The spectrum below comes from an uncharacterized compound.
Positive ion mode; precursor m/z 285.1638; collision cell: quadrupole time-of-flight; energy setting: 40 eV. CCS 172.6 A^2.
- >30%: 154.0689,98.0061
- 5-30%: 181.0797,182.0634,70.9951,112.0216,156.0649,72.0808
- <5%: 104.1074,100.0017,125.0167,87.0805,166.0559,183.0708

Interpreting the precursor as [M+H]+ gives M = 285.1638 - 1.0073, i.e. 284.1565 Da.
How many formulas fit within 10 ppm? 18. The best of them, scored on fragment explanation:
C14H24N2O2S +2.4 ppm, 96%
C13H26ClFO3 +3.8 ppm, 12%
C7H21FN8OS +7.8 ppm, 66%
Chosen: C14H24N2O2S. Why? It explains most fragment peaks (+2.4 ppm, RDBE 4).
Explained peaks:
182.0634 C9H12NOS+, loss of C5H13NO
181.0797 C9H13N2S+, loss of C5H12O2
154.0689 C8H12NS+, loss of C6H13NO2
98.0061 C4H4NS+, loss of C10H21NO2
72.0808 C4H10N+, loss of C10H15NO2S
Fragments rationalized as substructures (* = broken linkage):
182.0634 *C(=O)Cc1csc(C(C)(C)C)n1
154.0689 *Cc1csc(C(C)(C)C)n1
98.0061 *Cc1csc(*)n1
72.0808 *CC(CC)N*
Identification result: 2-(2-tert-butyl-1,3-thiazol-4-yl)-N-(1-methoxybutan-2-yl)acetamide (C14H24N2O2S) with SMILES O(C)CC(CC)NC(=O)Cc1csc(C(C)(C)C)n1.
